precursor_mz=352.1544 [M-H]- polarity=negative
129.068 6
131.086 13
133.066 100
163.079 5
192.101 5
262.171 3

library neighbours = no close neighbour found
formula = C21H23NO4
fragments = 192.101 C11H14NO2-, 133.066 C9H9O-, 131.086 C10H11-
smiles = Cc1cccc(CC(CNC(=O)C2CCOc3ccccc32)C(=O)O)c1
instrument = Bruker timsTOF Pro 2
collision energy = 60 eV
ccs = 191.7
